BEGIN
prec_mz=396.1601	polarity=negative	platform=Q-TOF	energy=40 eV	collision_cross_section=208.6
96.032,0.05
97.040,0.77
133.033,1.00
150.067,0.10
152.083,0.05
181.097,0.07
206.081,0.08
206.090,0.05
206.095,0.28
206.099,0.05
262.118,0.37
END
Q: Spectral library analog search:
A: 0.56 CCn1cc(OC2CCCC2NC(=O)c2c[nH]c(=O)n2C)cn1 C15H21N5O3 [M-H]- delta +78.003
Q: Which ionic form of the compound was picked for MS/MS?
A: [M-H]-
Q: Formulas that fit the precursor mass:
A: C18H27N3O5S (+0.6 ppm), C16H29F2N3O2S2 (+1.1 ppm), C16H30ClFN3O3P (-5.9 ppm), C18H24FN3O6 (+6.2 ppm); 101 CHNOPSFCl formulas within 10 ppm
Q: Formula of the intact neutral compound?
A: C18H27N3O5S
Q: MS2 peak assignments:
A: 262.118 C13H16N3O3-, 206.095 C10H12N3O2-, 181.097 C9H13N2O2-, 152.083 C7H10N3O-, 150.067 C7H8N3O-, 133.033 C5H9O2S-, 97.040 C4H5N2O-
Q: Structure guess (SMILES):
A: Cc1cc(NC(=O)C2CCN(C(=O)CCS(=O)(=O)C3CCCC3)CC2)no1
